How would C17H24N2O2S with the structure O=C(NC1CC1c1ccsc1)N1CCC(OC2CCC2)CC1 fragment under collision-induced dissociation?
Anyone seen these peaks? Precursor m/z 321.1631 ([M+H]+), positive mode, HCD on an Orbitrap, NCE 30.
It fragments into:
55.0540 / 0.78; 84.0804 / 1.00; 110.0600 / 0.06; 110.0960 / 0.25; 123.0258 / 0.64; 127.0862 / 0.05; 128.0701 / 0.33; 138.1273 / 0.78; 145.1003 / 0.05; 154.0681 / 0.10; 162.9728 / 0.07; 180.9838 / 0.10; 182.1169 / 0.07
